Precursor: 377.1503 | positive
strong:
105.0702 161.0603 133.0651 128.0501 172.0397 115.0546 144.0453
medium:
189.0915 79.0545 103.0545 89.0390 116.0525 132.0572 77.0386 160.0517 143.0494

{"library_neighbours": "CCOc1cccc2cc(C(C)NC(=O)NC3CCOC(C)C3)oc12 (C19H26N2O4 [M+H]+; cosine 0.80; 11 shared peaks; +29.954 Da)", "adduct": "[M+H]+", "formula": "C22H20N2O4", "smiles": "CCOc1cccc2cc(C(C)NC(=O)c3c[nH]c(=O)c4ccccc34)oc12", "name": "N-[1-(7-ethoxy-1-benzofuran-2-yl)ethyl]-1-oxo-1,2-dihydroisoquinoline-4-carboxamide", "instrument": "Bruker timsTOF Pro 2", "collision_energy": "60 eV", "ccs": "183.6"}
